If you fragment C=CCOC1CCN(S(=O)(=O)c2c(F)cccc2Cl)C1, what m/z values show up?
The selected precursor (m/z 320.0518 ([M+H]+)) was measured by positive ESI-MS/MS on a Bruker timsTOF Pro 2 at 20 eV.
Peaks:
68.049  7
83.073  10
84.045  7
110.097  28
112.076  21
126.092  70
127.100  100
150.023  14
192.953  47
194.968  10
262.010  49
278.005  41
320.052  9
